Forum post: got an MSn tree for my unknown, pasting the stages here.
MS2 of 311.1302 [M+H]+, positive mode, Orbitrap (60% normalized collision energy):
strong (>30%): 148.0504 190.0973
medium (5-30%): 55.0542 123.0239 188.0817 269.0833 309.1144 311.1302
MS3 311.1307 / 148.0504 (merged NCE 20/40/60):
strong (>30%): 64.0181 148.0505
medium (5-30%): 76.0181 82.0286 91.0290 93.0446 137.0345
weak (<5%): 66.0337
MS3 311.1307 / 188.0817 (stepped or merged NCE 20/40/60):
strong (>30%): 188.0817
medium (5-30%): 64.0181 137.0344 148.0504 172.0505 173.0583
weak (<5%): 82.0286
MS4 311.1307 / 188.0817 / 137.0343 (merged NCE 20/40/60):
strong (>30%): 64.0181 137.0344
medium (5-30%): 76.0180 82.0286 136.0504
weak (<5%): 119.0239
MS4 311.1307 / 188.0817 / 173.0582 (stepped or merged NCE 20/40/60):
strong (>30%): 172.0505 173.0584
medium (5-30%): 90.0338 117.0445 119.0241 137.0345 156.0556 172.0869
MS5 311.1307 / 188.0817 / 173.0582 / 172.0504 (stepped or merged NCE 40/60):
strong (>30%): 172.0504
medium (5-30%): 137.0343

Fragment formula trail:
C17H16FN4O+, minus C10H10FN gives C7H6N3O+
- Elemental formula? C17H15FN4O
- In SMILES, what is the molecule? c1ccc(F)c(-c2nc(-c3ccnc(N4CCCC4)c3)no2)c1
- Proper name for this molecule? 4-[5-(2-FLUOROPHENYL)-1,2,4-OXADIAZOL-3-YL]-2-(PYRROLIDIN-1-YL)PYRIDINE
